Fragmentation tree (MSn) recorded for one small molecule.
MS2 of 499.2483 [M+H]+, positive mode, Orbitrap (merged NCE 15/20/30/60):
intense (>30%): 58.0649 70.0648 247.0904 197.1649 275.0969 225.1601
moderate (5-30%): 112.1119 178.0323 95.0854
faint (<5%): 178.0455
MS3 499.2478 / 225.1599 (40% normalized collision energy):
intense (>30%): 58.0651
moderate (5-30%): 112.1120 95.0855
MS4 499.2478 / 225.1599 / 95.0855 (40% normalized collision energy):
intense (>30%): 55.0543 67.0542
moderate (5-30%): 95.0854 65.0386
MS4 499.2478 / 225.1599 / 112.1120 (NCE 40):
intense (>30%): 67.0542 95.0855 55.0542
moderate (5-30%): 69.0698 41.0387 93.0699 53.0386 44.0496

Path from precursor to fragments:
C25H35N6O3S+, minus C13H14N4OS gives C12H21N2O2+, minus C5H10N2O2 gives C7H11+
C25H35N6O3S+, minus C13H14N4OS gives C12H21N2O2+, minus C5H7NO2 gives C7H14N+
- Which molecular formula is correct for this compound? C25H34N6O3S
- Structural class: Amino acids, peptides, and analogues
- Proposed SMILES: CNC(C)C(=O)NC(C(=O)N1CCCC1C(=O)Nc1snnc1-c1ccccc1)C1CCCCC1
